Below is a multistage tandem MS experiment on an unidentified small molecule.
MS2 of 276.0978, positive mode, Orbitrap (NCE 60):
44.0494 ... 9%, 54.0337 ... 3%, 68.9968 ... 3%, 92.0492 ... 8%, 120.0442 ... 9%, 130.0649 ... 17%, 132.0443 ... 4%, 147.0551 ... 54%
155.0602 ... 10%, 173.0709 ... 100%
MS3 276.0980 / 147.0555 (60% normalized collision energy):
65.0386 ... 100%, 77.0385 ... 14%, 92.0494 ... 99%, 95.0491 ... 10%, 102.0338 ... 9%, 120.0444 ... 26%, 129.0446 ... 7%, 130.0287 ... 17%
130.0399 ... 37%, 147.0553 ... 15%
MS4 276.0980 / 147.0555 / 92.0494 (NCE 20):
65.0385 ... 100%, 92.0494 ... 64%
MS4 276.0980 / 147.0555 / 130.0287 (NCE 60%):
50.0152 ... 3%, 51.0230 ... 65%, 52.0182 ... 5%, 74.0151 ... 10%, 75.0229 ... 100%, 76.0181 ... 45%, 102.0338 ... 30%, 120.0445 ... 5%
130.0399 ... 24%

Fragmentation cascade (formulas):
C13H14N3O4+, minus C5H7NO3 gives C8H7N2O+, minus C2HNO gives C6H6N+
C13H14N3O4+, minus C5H7NO3 gives C8H7N2O+, minus H3N gives C8H4NO+
1. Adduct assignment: [M+H]+
2. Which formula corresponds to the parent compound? C13H13N3O4
3. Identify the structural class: Benzodiazines
4. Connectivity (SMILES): C(=O)(O)CC(=O)NC(C)c1nc(=O)c2ccccc2[nH]1
